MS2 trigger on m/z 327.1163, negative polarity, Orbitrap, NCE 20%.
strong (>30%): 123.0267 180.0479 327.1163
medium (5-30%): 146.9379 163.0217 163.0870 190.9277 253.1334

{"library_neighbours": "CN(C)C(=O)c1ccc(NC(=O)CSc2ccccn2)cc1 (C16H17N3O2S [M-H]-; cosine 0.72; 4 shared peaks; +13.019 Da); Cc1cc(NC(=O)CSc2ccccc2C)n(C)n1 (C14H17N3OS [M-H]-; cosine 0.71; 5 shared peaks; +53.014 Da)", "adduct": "[M-H]-", "neutral_mass": "328.1245", "formula": "C18H20N2O2S", "fragments": "180.0479 C9H10NOS-; 163.0217 C9H7OS-; 123.0267 C7H7S-", "name": "N'-(3-methoxy-4-methylbenzylidene)-2-[(2-methylphenyl)sulfanyl]acetohydrazide", "smiles": "COc1cc(C=NNC(=O)CSc2ccccc2C)ccc1C"}
